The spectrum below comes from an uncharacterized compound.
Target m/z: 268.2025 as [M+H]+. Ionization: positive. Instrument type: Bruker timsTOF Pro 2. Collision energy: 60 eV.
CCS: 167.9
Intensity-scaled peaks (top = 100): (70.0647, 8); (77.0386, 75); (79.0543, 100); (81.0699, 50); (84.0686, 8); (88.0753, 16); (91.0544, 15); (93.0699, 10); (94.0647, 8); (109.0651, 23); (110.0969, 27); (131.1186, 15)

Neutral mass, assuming [M+H]+: 268.2025 - 1.0073 = 267.1952 Da.
Considering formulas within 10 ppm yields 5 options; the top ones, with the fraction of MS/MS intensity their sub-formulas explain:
C7H25N9S -0.5 ppm, 2%
C14H25N3O2 +2.0 ppm, 74%
C11H26FN3O3 -2.2 ppm, 7%
C7H22FN9O +7.8 ppm, 9%
Best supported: C14H25N3O2, mass error +2.0 ppm, RDBE 4.
Main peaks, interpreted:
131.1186 C6H15N2O+, loss of C8H11NO
110.0969 C7H12N+, loss of C7H14N2O2
109.0651 C7H9O+, loss of C7H17N3O
93.0699 C7H9+, loss of C7H17N3O2
91.0544 C7H7+, loss of C7H19N3O2
88.0753 C4H10NO+, loss of C10H16N2O
81.0699 C6H9+, loss of C8H17N3O2
79.0543 C6H7+, loss of C8H19N3O2
77.0386 C6H5+, loss of C8H21N3O2
Fragment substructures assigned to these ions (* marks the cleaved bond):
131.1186 *N1CCN(CCO)CC1
110.0969 *C1NCC12CCCC2
81.0699 *CC1(*)CCCC1
79.0543 *CC1(*)CCCC1
Match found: C14H25N3O2 / O=C(C1NCC12CCCC2)N1CCN(CCO)CC1
